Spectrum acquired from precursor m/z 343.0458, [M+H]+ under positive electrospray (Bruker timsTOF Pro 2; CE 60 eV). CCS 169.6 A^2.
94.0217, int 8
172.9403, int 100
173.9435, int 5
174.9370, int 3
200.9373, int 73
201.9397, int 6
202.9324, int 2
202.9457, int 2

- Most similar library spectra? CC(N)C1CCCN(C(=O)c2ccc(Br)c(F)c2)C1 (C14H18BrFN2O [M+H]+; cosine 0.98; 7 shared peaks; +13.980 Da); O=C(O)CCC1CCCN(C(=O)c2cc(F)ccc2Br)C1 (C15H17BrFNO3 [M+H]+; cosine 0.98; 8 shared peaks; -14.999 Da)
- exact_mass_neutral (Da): 342.0379
- Determine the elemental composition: C14H16BrFN2O2
- Substructure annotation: amide, benzene ring, piperidine, aryl fluoride, aryl bromide
- In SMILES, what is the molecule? CNC(=O)C1CCCN(C(=O)c2cc(F)cc(Br)c2)C1
- Title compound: 1-(3-bromo-5-fluorobenzoyl)-N-methylpiperidine-3-carboxamide
